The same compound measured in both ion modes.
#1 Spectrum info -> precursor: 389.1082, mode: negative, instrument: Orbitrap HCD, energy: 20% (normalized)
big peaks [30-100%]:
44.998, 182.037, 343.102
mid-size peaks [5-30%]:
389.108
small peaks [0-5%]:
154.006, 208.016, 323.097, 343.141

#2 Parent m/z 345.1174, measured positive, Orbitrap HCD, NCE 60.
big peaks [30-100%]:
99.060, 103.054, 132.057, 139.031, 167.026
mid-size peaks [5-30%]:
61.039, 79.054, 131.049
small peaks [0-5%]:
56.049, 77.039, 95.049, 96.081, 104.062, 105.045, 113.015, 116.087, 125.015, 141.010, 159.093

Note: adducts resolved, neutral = 344.1100 from 389.1082 as [M+HCOO]-; 344.1101 from 345.1174 as [M+H]+.
FORMULA: C16H19ClF2N2O2
FRAGMENTS: from the [M+HCOO]- precursor, 343.102 C16H18ClF2N2O2-, 182.037 C9H9ClNO-
SMILES: O=C(NC1CCC(F)(F)CC1)NC1CCOc2c(Cl)cccc21
